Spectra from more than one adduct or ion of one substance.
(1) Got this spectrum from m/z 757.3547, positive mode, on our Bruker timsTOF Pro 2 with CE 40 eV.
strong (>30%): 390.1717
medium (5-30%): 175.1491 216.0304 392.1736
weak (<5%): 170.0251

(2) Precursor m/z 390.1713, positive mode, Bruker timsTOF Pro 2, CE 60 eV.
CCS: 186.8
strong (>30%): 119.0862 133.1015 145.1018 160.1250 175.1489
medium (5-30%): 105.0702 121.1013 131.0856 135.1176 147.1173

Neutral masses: 367.1827 from 757.3547 as [2M+Na]+, 367.1821 from 390.1713 as [M+Na]+.
Formula	C19H29NO4S
Fragments	from the [M+Na]+ precursor, 175.1489 C13H19+; 160.1250 C12H16+; 145.1018 C11H13+; 133.1015 C10H13+; 119.0862 C9H11+
Smiles	Cc1cc(C(C)(C)C)cc(C)c1COC(=O)CN1CCS(=O)(=O)CC1
